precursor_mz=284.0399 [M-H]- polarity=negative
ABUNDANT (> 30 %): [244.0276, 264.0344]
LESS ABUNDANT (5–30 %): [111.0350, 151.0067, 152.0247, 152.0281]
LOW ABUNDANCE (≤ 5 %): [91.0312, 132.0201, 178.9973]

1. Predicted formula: C12H10ClF2N3O
2. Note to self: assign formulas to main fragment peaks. 264.0344 C12H8ClFN3O-, 244.0276 C12H7ClN3O-, 152.0247 C9H2N3-, 151.0067 C7H4ClN2-
3. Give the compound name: 5-(3-chlorophenyl)-N-(3,3-difluorocyclobutyl)-1,3,4-oxadiazol-2-amine
4. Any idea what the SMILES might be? FC1(F)CC(Nc2nnc(-c3cccc(Cl)c3)o2)C1
5. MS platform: Bruker timsTOF Pro 2
6. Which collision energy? 20 eV
7. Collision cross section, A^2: 162.3
